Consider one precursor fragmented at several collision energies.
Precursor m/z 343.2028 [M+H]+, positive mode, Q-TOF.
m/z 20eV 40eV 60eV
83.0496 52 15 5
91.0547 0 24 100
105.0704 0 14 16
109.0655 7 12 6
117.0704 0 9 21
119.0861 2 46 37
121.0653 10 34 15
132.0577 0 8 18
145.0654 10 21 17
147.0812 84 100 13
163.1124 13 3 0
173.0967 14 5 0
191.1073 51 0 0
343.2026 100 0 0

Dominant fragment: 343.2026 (C20H27N2O3+) at low energy, 91.0547 (C7H7+) at high energy.
1. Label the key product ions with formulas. 191.1073 C12H15O2+; 173.0967 C12H13O+; 163.1124 C11H15O+; 147.0812 C10H11O+; 145.0654 C10H9O+; 132.0577 C9H8O+; 121.0653 C8H9O+; 119.0861 C9H11+
2. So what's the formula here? C20H26N2O3
3. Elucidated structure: c1ccc(OCC2CCCO2)c(CNCc2noc3c2CCCC3)c1
